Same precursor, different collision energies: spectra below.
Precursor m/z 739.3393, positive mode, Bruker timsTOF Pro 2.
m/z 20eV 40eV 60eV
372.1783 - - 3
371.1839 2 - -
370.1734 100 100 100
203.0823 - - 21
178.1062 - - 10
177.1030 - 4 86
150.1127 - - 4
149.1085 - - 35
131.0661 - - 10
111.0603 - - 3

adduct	[2M+H]+
fragments	370.1734 C18H23F3N3O2+, 131.0661 C7H9F2+
formula	C18H22F3N3O2
smiles	CC1C(=O)Nc2cc(C(=O)NC(C3CCCC3)C(F)(F)F)ccc2N1C
